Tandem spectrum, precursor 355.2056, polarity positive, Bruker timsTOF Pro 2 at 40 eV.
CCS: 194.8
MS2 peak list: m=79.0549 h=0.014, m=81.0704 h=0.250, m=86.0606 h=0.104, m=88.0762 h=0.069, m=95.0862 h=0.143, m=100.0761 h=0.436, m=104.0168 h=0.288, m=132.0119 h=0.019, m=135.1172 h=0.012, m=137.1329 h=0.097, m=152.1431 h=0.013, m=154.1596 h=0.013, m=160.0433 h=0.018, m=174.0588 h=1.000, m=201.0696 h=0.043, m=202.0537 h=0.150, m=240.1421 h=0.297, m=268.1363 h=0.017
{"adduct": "[M+H]+", "formula": "C18H30N2O3S", "smiles": "C1COCCN1C(=O)CSCC(=O)NC1CCC2CCCCC2C1", "name": "N-(decahydronaphthalen-2-yl)-2-{[2-(morpholin-4-yl)-2-oxoethyl]sulfanyl}acetamide"}
